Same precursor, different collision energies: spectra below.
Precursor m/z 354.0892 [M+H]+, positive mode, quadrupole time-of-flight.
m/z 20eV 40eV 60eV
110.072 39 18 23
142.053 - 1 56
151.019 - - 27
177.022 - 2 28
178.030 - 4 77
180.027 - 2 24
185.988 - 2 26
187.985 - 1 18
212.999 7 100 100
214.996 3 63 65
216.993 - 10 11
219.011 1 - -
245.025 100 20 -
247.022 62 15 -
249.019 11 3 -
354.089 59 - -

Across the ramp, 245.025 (C10H11Cl2N2O+) is the base peak at the low end and 212.999 (C9H7Cl2N2+) at the high end.
- Give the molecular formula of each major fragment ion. 245.025 C10H11Cl2N2O+; 212.999 C9H7Cl2N2+; 185.988 C8H6Cl2N+; 177.022 C9H6ClN2+; 142.053 C9H6N2+; 110.072 C5H8N3+
- Provide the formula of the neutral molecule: C15H17Cl2N5O
- Candidate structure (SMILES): COC1CC(c2nnc3n2CCC3)N(c2ncc(Cl)cc2Cl)C1
